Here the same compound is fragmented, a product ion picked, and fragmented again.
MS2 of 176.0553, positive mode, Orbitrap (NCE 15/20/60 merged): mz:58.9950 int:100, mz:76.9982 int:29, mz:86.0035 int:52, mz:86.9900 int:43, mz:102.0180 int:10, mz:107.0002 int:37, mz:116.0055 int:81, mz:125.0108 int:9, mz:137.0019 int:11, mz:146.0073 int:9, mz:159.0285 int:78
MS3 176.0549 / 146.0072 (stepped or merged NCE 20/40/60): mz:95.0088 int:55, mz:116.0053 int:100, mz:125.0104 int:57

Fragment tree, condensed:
C5H11BNO3S+, minus C2H6 gives C3H5BNO3S+
1. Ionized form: [M+H-H2O]+
2. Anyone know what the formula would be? C5H12BNO4S
3. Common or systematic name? S-(2-boronoethyl)-L-cysteine
4. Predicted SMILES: NC(CSCCB(O)O)C(=O)O
